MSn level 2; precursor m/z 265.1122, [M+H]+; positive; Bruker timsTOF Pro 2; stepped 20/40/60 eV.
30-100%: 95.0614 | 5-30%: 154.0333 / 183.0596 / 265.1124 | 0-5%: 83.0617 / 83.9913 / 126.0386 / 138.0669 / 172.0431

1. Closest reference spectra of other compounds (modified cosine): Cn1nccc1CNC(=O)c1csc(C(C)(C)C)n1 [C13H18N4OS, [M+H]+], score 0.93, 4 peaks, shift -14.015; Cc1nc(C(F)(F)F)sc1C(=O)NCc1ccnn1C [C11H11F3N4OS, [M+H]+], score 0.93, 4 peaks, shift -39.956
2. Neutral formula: C12H16N4OS
3. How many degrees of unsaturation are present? 7
4. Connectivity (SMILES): CC(C)c1nc(C(=O)NCc2cnn(C)c2)cs1
